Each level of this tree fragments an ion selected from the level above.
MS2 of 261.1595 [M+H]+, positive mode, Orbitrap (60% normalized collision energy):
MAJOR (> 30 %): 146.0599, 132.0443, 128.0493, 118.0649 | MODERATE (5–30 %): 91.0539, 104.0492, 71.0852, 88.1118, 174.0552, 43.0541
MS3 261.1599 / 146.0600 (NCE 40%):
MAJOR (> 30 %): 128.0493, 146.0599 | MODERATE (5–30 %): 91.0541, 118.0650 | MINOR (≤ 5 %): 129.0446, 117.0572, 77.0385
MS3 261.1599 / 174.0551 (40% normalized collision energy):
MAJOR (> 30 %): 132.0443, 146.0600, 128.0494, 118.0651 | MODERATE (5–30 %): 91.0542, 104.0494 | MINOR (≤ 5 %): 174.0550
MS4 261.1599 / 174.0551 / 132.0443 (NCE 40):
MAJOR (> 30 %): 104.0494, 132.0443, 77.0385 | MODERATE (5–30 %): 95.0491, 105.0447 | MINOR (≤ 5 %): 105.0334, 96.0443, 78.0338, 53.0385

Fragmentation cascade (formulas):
C15H21N2O2+, minus C6H13NO gives C9H8NO+
C15H21N2O2+, minus C5H13N gives C10H8NO2+, minus C2H2O gives C8H6NO+
{"formula": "C15H20N2O2", "smiles": "CC(C)CCNC(C(=O)O)c1c[nH]c2ccccc12"}
